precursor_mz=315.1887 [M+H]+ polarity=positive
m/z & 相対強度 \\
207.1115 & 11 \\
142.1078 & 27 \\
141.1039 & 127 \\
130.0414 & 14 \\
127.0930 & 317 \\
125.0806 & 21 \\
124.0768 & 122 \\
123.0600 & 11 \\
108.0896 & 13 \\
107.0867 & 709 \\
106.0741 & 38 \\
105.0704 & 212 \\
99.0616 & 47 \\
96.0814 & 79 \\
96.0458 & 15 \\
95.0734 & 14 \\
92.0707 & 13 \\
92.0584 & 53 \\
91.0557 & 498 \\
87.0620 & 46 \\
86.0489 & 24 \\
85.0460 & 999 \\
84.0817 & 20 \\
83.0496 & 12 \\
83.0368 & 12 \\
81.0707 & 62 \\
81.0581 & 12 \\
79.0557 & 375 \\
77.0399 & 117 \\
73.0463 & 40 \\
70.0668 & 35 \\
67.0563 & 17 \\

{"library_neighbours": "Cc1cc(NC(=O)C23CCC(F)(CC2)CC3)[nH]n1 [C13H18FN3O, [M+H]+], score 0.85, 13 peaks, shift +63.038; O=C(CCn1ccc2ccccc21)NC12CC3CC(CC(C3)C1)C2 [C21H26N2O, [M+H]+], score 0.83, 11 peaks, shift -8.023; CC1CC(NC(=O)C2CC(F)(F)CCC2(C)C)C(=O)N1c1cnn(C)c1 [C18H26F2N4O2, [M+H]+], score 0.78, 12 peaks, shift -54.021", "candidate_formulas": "C14H29F2O3P (-2.6 ppm), C16H24F2N2O2 (+2.7 ppm), C10H26N4O7 (+4.1 ppm), C13H28F2N2O2S (-8.1 ppm), C11H27FN4O3S (+8.4 ppm); 23 CHNOPSFCl formulas within 10 ppm", "formula": "C16H24F2N2O2", "groups": "amide, lactam, piperidine", "smiles": "CCC1(C(=O)N2CCCC3C(=O)NCC32)CCC(F)(F)CC1", "name": "(4aR,7aS)-1-(1-ethyl-4,4-difluorocyclohexanecarbonyl)-octahydro-1H-pyrrolo[3,4-b]pyridin-5-one", "instrument": "Bruker timsTOF Pro 2", "collision_energy": "60 eV", "ccs": "170.2"}
